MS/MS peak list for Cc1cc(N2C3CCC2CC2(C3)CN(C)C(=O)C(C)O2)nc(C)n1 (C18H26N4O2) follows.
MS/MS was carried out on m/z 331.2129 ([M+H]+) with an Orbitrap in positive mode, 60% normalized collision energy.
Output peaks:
105.0698 12
124.0869 54
136.1120 9
150.1026 11
190.1339 29
231.1605 8
232.1443 6
331.2127 100
